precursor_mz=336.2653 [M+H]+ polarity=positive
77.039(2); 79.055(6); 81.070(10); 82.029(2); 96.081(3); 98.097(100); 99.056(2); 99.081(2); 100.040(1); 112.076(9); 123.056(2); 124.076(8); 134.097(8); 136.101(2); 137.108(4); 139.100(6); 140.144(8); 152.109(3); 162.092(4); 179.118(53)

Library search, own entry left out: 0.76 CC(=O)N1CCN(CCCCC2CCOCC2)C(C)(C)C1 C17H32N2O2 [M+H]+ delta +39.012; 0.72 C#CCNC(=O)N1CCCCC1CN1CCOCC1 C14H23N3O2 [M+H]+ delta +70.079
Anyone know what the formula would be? C19H33N3O2
Label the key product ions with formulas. 179.118 C10H15N2O+; 134.097 C9H12N+; 112.076 C6H10NO+; 98.097 C6H12N+; 81.070 C6H9+
Which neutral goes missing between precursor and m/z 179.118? C9H19NO
Detected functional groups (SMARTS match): amide, tertiary amine
Can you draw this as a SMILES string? CC(CN1CCCCCC1)NC(=O)CCc1ncc(C(C)(C)C)o1
Which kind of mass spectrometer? Bruker timsTOF Pro 2
Energy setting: 60 eV
CCS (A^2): 189.5
